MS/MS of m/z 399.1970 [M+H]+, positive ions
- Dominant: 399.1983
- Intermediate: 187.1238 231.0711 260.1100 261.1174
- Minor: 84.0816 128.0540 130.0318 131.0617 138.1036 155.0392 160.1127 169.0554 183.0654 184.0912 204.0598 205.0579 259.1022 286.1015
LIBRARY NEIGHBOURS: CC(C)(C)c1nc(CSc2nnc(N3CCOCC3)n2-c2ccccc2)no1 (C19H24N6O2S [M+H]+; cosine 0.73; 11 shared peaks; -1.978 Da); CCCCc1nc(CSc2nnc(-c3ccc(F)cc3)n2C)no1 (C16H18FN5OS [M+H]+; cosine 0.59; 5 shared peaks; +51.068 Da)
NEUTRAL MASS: 398.1889
CANDIDATE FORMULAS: C15H30N2O10 (-0.8 ppm), C18H31N4O2PS (-2.0 ppm), C20H26N6OS (+2.1 ppm), C19H27F5O3 (+4.2 ppm); 95 CHNOPSFCl formulas within 10 ppm
FORMULA: C20H26N6OS
FRAGMENTS: 261.1174 C13H17N4S+, 259.1022 C13H15N4S+, 231.0711 C11H11N4S+
SMILES: CC(C)Cc1nc(CSc2nnc(N3CCCCC3)n2-c2ccccc2)no1
INSTRUMENT: Bruker timsTOF Pro 2
COLLISION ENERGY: 20/40/60 eV combined
CCS: 197.6
